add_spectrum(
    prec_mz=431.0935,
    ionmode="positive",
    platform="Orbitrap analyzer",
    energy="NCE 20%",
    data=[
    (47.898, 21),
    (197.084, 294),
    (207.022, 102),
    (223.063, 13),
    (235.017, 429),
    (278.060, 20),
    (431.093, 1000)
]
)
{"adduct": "[M+H]+", "formula": "C20H19ClN4O3S", "smiles": "O=C(Nc1nc(CC(=O)N2CCN(c3cccc(Cl)c3)CC2)cs1)c1ccco1"}
